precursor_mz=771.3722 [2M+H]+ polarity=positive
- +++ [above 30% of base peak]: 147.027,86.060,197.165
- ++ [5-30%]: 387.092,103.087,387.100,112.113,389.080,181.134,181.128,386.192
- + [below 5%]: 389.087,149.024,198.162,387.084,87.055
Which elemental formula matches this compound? C21H27N3O2S
Calculated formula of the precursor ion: C42H55N6O4S2+
Annotate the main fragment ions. 197.165 C11H21N2O+, 181.134 C10H17N2O+, 147.027 C9H7S+, 112.113 C7H14N+, 87.055 C3H7N2O+, 86.060 C4H8NO+
Compound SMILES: CC(=O)N1CCN(C(=O)NCc2csc3ccccc23)CC12CCCCC2
Instrument: Bruker timsTOF Pro 2
Energy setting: 60 eV
CCS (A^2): 274.2
